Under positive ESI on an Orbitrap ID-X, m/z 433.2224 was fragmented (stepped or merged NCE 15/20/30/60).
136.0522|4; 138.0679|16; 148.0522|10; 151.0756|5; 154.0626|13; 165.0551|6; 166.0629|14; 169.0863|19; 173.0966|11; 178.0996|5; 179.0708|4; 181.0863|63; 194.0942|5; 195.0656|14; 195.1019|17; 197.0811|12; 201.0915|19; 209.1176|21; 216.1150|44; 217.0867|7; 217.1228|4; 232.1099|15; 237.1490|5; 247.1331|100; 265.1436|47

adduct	[M+H]+
formula	C24H32O7
class	Furanoid lignans / Tetrahydrofuran lignans
np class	Shikimates and Phenylpropanoids; Lignans
smiles	COc1cc(C2OC(c3cc(OC)c(OC)c(OC)c3)C(C)C2C)cc(OC)c1OC
name	(2R,3R,4R,5R)-3,4-dimethyl-2,5-bis(3,4,5-trimethoxyphenyl)oxolane
